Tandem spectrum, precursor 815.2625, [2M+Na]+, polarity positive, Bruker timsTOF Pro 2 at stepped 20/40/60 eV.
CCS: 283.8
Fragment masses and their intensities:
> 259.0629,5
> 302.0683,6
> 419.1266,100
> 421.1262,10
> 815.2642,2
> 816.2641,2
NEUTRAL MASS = 396.1368
FORMULA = C19H20N6O2S
NAME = 2-{[5-(4-methylphenyl)-1,3,4-oxadiazol-2-yl]sulfanyl}-1-[4-(pyrimidin-2-yl)piperazin-1-yl]ethan-1-one
SMILES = O=C(CSc1nnc(-c2ccc(C)cc2)o1)N1CCN(c2ncccn2)CC1
